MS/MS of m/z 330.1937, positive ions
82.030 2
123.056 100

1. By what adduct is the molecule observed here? [M+H]+
2. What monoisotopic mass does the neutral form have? 329.1852
3. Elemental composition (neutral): C17H23N5O2
4. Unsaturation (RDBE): 9
5. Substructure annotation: amide, piperidine, pyrazole
6. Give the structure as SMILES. Cc1c(C(=O)N2CCCCC2c2nnc(C3CCC3)o2)cnn1C
7. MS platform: Bruker timsTOF Pro 2
8. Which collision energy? 60 eV
9. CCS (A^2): 183.1
